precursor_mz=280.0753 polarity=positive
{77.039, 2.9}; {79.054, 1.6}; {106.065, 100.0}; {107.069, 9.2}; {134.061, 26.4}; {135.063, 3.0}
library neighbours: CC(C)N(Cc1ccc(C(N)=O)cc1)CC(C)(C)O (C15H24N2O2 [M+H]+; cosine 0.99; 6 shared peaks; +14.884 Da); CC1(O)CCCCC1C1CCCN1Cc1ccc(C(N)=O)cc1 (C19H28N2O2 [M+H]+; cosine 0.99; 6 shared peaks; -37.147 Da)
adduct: [M+H]+
formula: C12H13N3O3S
fragments: 134.061 C8H8NO+; 106.065 C7H8N+
smiles: CS(=O)(=O)c1nccn1Cc1ccc(C(N)=O)cc1
instrument: Bruker timsTOF Pro 2
collision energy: 40 eV
ccs: 162.8
